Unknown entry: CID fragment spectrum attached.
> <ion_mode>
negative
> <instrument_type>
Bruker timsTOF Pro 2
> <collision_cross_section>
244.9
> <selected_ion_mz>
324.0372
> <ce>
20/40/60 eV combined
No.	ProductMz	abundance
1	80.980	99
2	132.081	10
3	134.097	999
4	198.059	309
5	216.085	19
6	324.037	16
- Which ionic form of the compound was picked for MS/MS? [M-H]-
- Provide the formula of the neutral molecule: C14H15NO4S2
- Write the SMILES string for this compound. Cc1cc(C)cc(N(C)S(=O)(=O)c2cc(C(=O)O)cs2)c1
